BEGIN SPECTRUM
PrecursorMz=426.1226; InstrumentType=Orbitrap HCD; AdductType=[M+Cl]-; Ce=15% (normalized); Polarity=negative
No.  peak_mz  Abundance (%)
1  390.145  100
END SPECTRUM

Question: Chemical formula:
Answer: C22H21N3O4
Question: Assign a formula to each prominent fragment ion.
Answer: 390.145 C22H20N3O4-
Question: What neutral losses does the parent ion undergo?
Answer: ClH (hydrogen chloride) to 390.145
Question: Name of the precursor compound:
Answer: Icotinib
Question: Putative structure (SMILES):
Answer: C#Cc1cccc(Nc2ncnc3cc4c(cc23)OCCOCCOCCO4)c1
